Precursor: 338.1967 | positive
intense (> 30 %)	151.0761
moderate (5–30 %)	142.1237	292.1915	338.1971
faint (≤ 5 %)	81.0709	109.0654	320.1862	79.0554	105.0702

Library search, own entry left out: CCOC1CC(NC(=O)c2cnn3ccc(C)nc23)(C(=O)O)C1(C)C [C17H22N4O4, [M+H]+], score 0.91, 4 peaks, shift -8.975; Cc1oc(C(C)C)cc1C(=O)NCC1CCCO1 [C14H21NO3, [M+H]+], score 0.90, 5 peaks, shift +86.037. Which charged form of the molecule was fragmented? [M+H]+. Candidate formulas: C18H27NO5 (+1.5 ppm), C19H23N5O (-2.5 ppm), C11H25ClFN9 (-3.3 ppm), C17H28N3O2P (-7.4 ppm), C15H31NO5S (-8.5 ppm); 22 CHNOPSFCl formulas within 10 ppm. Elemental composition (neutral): C18H27NO5. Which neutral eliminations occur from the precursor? CH2O2 (formic acid (or H2O + CO)) to 292.1915. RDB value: 6. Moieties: carboxylic acid, amide, furan. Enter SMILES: CCOC1CC(NC(=O)c2cc(C(C)C)oc2C)(C(=O)O)C1(C)C. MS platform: Bruker timsTOF Pro 2. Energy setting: 20/40/60 eV combined. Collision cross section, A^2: 182.8.
